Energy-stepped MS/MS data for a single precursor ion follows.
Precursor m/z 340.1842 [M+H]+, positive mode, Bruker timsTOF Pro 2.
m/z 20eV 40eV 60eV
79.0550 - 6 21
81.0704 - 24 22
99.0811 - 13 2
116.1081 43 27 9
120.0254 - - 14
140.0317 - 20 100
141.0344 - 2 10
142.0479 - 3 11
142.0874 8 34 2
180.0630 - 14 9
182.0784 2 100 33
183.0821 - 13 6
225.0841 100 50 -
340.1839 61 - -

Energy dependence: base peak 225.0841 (C11H11F2N2O+) at low CE -> 140.0317 (C7H4F2N+) at high CE.
- Assigned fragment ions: 225.0841 C11H11F2N2O+; 182.0784 C10H10F2N+; 180.0630 C10H8F2N+; 142.0874 C7H12NO2+; 142.0479 C7H6F2N+; 140.0317 C7H4F2N+; 116.1081 C6H14NO+; 99.0811 C6H11O+
- Chemical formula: C17H23F2N3O2
- Tentative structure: O=C(NC1CCN(c2c(F)cccc2F)C1)N1CCC(CO)CC1
